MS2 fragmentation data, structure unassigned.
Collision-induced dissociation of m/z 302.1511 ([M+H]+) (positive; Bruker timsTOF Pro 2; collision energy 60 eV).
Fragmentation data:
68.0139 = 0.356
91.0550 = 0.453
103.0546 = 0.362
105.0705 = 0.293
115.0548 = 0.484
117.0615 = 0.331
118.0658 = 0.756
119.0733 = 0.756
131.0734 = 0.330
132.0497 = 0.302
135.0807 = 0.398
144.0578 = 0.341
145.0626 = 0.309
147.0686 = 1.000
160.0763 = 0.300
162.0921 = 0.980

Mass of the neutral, [M+H]+ basis: 302.1511 - 1.0073 = 301.1438 Da
10 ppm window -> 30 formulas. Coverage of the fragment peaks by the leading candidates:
C9H19N9OS +1.6 ppm, 88%
C16H19N3O3 +3.9 ppm, 92%
C10H20N7O2P +7.4 ppm, 88%
C11H17F2N7O -8.1 ppm, 92%
C21H19NO -9.4 ppm, 88%
Parsimony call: C16H19N3O3 (+3.9 ppm, RDBE 9) beats C11H17F2N7O, which covers the fragments equally but needs more heteroatom kinds.
Top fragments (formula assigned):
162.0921 C10H12NO+, loss of C6H8N2O2
147.0686 C9H9NO+, loss of C7H11N2O2
144.0578 C8H6N3+, loss of C8H14O3
135.0807 C9H11O+, loss of C7H9N3O2
119.0733 C8H9N+, loss of C8H11N2O3
118.0658 C8H8N+, loss of C8H12N2O3
115.0548 C9H7+, loss of C7H13N3O3
103.0546 C8H7+, loss of C8H13N3O3
91.0550 C7H7+, loss of C9H13N3O3; benzyl/tropylium
These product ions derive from COCc1nc(O)cc(N2CCc3ccc(OC)cc3C2)n1, molecular formula C16H19N3O3.
